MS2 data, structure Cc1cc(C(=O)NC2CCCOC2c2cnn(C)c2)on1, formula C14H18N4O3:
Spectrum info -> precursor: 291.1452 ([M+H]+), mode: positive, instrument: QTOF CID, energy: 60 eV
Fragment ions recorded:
mz        abundance Ion
95.0606   1.00      C5H7N2+
82.0288   0.23      C4H4NO+
109.0761  0.14      C6H9N2+
140.0285  0.09
110.0241  0.08      C5H4NO2+
83.0604   0.07      C4H7N2+
109.0402  0.07      C5H5N2O+
82.0649   0.06      C5H8N+
